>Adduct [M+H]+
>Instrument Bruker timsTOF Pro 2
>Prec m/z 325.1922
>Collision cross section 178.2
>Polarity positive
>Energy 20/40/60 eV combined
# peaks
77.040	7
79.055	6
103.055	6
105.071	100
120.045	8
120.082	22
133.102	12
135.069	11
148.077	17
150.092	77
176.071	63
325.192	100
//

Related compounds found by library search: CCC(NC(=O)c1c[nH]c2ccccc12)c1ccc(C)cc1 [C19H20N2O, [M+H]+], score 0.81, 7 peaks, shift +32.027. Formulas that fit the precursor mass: C11H26FN6O2P (+3.2 ppm), C20H24N2O2 (+3.5 ppm), C10H22F2N8O2 (+4.8 ppm), C15H25ClN6 (+6.2 ppm); 26 CHNOPSFCl formulas within 10 ppm. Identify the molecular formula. C20H24N2O2. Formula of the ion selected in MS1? C20H25N2O2+. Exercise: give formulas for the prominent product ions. 176.071 C10H10NO2+, 150.092 C9H12NO+, 148.077 C9H10NO+, 135.069 C8H9NO+, 133.102 C10H13+, 120.082 C8H10N+, 120.045 C7H6NO+, 105.071 C8H9+. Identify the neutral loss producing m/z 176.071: C10H15N. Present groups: amide, aniline nitrogen, benzene ring. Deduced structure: Cc1ccccc1CC(C)NC(=O)c1ccc2c(c1)N(C)CCO2. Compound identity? 4-methyl-N-[1-(2-methylphenyl)propan-2-yl]-3,4-dihydro-2H-1,4-benzoxazine-6-carboxamide.
